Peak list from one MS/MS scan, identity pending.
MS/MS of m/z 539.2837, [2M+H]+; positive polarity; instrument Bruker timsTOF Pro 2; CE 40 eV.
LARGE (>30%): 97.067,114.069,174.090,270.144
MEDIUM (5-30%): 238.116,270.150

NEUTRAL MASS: 269.1376
PRECURSOR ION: C24H39N6O8+
FRAGMENTS: 270.144 C12H20N3O4+
FORMULA: C12H19N3O4
RDBE: 5
GROUPS: amide; methoxy
SMILES: n1c(COC)oc(=O)n1CCNC(=O)C1CCCC1
NAME: N-{2-[5-(methoxymethyl)-2-oxo-2,3-dihydro-1,3,4-oxadiazol-3-yl]ethyl}cyclopentanecarboxamide
